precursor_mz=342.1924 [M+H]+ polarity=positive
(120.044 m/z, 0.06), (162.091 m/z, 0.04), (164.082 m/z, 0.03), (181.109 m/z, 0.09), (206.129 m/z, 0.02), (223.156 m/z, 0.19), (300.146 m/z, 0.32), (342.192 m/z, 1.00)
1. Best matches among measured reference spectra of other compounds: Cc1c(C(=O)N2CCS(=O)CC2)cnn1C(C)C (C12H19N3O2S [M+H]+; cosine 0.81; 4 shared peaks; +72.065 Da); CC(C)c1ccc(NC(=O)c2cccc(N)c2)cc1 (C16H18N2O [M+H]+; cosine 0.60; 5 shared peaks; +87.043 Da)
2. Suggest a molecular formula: C18H23N5O2
3. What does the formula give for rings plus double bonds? 10
4. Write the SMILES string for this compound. C1CN(c2nccnc2OCCC)CC1NC(=O)Cc1cccnc1
5. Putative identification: N-[1-(3-PROPOXYPYRAZIN-2-YL)PYRROLIDIN-3-YL]-2-(PYRIDIN-3-YL)ACETAMIDE
6. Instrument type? Orbitrap ID-X
7. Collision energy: NCE 20
